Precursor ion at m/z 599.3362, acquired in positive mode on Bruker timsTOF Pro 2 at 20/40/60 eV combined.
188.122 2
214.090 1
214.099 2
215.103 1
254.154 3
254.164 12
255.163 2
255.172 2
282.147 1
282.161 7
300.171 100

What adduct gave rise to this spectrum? [2M+H]+
Elemental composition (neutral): C17H21N3O2
Peak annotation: 300.171 C17H22N3O2+; 282.161 C17H20N3O+; 254.164 C16H20N3+
Structural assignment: Cn1c(C2CC2)nc2cc(NC(=O)C3(O)CCCC3)ccc21
What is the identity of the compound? N-(2-cyclopropyl-1-methyl-1H-1,3-benzodiazol-5-yl)-1-hydroxycyclopentane-1-carboxamide
